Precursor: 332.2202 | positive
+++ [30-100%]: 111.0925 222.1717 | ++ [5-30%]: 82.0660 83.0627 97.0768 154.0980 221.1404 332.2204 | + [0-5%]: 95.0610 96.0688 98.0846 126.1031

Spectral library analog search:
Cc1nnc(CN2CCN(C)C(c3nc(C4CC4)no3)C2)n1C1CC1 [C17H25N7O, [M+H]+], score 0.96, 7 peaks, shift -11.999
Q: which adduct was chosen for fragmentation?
[M+H]+
Monoisotopic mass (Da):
331.2121
Which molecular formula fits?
C16H25N7O
Which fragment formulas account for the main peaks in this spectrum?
222.1717 C11H20N5+, 221.1404 C11H17N4O+, 154.0980 C7H12N3O+, 111.0925 C6H11N2+, 98.0846 C5H10N2+, 97.0768 C5H9N2+, 82.0660 C5H8N+
Q: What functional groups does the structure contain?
tertiary amine; piperazine
Q: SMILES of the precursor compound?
CCc1nnc(CN2CCN(C)C(c3nc(C4CC4)no3)C2)n1C
Instrument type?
Bruker timsTOF Pro 2
Energy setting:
stepped 20/40/60 eV
CCS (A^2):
177.9
